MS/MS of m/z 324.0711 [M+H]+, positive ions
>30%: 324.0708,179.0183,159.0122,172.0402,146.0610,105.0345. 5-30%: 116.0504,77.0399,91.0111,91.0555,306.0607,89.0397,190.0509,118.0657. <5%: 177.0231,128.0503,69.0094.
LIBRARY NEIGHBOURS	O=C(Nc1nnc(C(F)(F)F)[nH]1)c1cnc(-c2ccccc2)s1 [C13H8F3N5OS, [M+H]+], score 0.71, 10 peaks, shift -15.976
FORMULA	C13H8F3N5O2
NEUTRAL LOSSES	H2O (water) to 306.0607
RDBE	11
SMILES	n1nc(C(F)(F)F)[nH]c1NC(=O)c1cc(-c2ccccc2)on1
INSTRUMENT	Bruker timsTOF Pro 2
COLLISION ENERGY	20/40/60 eV combined
CCS	173.6
